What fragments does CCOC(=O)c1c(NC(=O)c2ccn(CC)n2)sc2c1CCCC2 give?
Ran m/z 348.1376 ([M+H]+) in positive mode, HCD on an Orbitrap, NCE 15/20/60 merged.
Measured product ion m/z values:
{95.0236, 16%}(C4H3N2O+) {113.0342, 2%} {123.0549, 41%}(C6H7N2O+) {141.0654, 56%} {302.0956, 100%}(C15H16N3O2S+) {348.1360, 4%}(C17H22N3O3S+).
